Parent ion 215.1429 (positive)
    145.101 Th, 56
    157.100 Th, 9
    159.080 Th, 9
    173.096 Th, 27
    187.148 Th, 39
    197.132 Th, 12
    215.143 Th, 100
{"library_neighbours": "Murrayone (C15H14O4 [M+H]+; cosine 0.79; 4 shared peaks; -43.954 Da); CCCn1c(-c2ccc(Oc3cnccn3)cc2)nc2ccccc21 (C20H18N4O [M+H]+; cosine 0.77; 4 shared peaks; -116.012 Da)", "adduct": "[M+H-2H2O]+", "formula": "C15H22O3", "fragments": "197.132 C15H17+; 187.148 C14H19+; 173.096 C12H13O+; 159.080 C11H11O+; 157.100 C12H13+; 145.101 C11H13+", "np_class": "Terpenoids > Sesquiterpenoids > Guaiane sesquiterpenoids", "smiles": "CC1=CC(=O)C(=C(C)C)CC2(O)C1CCC2(C)O", "name": "Procurcumadiol", "reported_from": "Curcuma phaeocaulis, Curcuma longa", "instrument": "Orbitrap ID-X", "collision_energy": "NCE 20%"}
